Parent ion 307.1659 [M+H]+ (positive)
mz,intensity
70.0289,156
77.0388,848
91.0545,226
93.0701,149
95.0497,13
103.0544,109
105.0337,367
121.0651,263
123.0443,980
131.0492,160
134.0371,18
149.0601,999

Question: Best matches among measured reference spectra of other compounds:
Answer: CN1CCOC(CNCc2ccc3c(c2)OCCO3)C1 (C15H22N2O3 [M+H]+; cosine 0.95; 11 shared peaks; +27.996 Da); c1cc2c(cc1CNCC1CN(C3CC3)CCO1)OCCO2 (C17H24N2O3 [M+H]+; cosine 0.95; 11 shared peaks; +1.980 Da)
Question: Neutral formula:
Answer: C16H22N2O4
Question: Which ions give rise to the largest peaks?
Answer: 149.0601 C9H9O2+; 123.0443 C7H7O2+; 121.0651 C8H9O+; 105.0337 C7H5O+; 77.0388 C6H5+
Question: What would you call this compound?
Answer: N-[(2,3-dihydro-1,4-benzodioxin-6-yl)methyl]-2-ethylmorpholine-4-carboxamide
Question: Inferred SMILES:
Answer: CCC1CN(C(=O)NCc2ccc3c(c2)OCCO3)CCO1
Question: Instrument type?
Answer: Bruker timsTOF Pro 2
Question: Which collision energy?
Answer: 60 eV
Question: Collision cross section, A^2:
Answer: 176.1
